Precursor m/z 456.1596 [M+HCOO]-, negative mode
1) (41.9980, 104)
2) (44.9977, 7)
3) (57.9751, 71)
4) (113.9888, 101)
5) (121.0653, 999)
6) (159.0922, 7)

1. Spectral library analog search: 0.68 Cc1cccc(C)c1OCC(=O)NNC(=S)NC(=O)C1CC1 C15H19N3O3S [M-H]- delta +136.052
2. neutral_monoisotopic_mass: 411.1617
3. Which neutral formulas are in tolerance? C14H21N9O6 (-0.2 ppm), C22H25N3O3S (-0.6 ppm), C13H27FN7O3PS (-0.9 ppm), C15H30F4NO3PS (-1.5 ppm), C16H30ClF4NO2S (-1.9 ppm); 65 CHNOPSFCl formulas within 5 ppm
4. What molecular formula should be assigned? C22H25N3O3S
5. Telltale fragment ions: 41.9980 = cyanate
6. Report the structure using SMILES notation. Cc1cc(C)c(NC(=O)CSc2nnc(COc3c(C)cccc3C)o2)c(C)c1
7. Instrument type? Orbitrap ID-X
8. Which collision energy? NCE 60%
